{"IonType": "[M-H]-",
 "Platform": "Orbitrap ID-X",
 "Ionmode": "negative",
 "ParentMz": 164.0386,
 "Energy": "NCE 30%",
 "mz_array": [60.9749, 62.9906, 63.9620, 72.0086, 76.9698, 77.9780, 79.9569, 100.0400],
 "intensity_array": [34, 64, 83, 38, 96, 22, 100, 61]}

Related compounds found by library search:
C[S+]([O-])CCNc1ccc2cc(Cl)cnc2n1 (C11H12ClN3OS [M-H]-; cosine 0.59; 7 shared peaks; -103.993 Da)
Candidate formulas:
C5H11NO3S (-0.5 ppm), C6H4FN5 (+4.9 ppm)
Which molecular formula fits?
C5H11NO3S
Identify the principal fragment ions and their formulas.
100.0400 C4H6NO2-; 79.9569 O3S-; 62.9906 CH3OS-
Which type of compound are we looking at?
Carboxylic acids and derivatives / Amino acids, peptides, and analogues
Proposed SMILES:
C[S+]([O-])CCC(N)C(=O)O
Found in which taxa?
Bombyx mori
